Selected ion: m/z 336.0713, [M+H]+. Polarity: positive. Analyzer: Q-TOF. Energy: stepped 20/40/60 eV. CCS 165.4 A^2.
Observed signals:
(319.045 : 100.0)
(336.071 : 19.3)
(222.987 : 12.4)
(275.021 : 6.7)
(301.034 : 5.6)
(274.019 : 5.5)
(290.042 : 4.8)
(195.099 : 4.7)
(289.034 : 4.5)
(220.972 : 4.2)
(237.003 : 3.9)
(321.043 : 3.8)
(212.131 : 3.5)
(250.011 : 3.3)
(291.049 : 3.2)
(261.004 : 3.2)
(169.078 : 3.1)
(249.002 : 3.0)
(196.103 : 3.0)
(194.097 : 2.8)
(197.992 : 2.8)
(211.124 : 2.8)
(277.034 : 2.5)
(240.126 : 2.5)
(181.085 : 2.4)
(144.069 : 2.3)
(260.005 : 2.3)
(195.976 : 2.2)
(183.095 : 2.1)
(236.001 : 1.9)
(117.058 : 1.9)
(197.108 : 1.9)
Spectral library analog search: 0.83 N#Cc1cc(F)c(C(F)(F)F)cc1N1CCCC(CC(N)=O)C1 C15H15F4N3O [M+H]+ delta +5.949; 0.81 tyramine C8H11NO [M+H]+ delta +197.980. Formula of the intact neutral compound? C15H18BrN3O. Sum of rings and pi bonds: 8. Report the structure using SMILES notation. C1CC(CC(N)=O)CN(c2c(Br)cc(C)cc2C#N)C1. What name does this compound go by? 2-[1-(2-bromo-6-cyano-4-methylphenyl)piperidin-3-yl]acetamide.
